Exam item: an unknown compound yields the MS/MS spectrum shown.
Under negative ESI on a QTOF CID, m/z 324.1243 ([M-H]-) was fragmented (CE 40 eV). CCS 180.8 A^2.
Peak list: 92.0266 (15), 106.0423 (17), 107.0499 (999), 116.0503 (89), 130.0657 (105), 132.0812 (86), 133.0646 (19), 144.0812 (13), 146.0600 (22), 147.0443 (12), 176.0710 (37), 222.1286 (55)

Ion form [M-H]-; neutral M computed as 324.1243 + 1.0073 = 325.1316.
Formula: C19H19NO4, +0.5 ppm, RDBE 11 (one of 46 candidates at 10 ppm).
The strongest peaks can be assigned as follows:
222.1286 C16H16N-, loss of C3H2O4
176.0710 C10H10NO2-, loss of C9H8O2
132.0812 C9H10N-, loss of C10H8O4
130.0657 C9H8N-, loss of C10H10O4
116.0503 C8H6N-, loss of C11H12O4
107.0499 C7H7O-, loss of C12H11NO3
Possible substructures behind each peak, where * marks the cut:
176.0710 *N1CC(CC(=O)O)c2ccccc21
132.0812 *CC1CN(*)c2ccccc21
130.0657 *CC1CN(*)c2ccccc21
116.0503 *C1CN(*)c2ccccc21
This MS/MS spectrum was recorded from Cc1cccc(OCC(=O)N2CC(CC(=O)O)c3ccccc32)c1, which has the formula C19H19NO4.
